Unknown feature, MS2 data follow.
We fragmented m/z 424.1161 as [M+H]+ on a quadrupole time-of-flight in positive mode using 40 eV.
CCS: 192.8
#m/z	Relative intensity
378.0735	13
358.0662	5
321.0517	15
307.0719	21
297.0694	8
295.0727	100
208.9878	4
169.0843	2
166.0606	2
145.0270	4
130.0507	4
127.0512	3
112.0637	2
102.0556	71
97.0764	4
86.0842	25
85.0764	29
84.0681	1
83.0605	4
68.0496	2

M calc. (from [M+H]+): 424.1161 - 1.0073 = 423.1088 Da
Mass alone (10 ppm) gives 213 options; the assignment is C16H20F3N3O5S, error +2.9 ppm, RDBE 7.
Assign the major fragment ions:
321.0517 C12H12F3N2O3S+, loss of C4H9NO2
307.0719 C12H14F3N2O2S+, loss of C4H7NO3
102.0556 C4H8NO2+, loss of C12H13F3N2O3S
86.0842 C4H10N2+, loss of C12H11F3NO5S
85.0764 C4H9N2+, loss of C12H12F3NO5S
Fragmentation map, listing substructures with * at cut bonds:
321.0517 *C(=O)N1CCN(S(=O)(=O)c2cccc(C(F)(F)F)c2)CC1
102.0556 *CNC(=O)OCC
86.0842 *N1CCN(*)CC1
85.0764 *N1CCN(*)CC1
The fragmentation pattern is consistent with C(=O)(CNC(=O)OCC)N1CCN(S(=O)(=O)c2cccc(C(F)(F)F)c2)CC1, formula C16H20F3N3O5S.
